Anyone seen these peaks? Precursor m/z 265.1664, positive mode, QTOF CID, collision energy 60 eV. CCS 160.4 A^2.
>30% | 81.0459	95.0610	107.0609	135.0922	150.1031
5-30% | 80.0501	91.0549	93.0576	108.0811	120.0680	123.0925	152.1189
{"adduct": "[M+H]+", "neutral_mass": "264.1586", "precursor_ion": "C13H21N4O2+", "formula": "C13H20N4O2", "groups": "amide; piperidine; imidazole", "smiles": "CC(=O)NC(C)C(=O)N1CCC(c2c[nH]cn2)CC1"}
